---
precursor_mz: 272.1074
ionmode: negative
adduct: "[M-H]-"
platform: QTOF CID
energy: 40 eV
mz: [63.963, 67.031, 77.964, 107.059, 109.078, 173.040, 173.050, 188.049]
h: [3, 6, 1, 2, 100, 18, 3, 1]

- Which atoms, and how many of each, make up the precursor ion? C11H18N3O3S-
- Which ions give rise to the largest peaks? 173.040 C6H9N2O2S-; 109.078 C6H9N2-; 67.031 C3H3N2-
- Looking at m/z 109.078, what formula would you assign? C6H9N2-
- Give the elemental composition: C11H19N3O3S
- Structure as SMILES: CC(C)n1cc(S(=O)(=O)NC2(C)CCOC2)cn1
- Which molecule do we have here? N-(3-methyloxolan-3-yl)-1-(propan-2-yl)-1H-pyrazole-4-sulfonamide
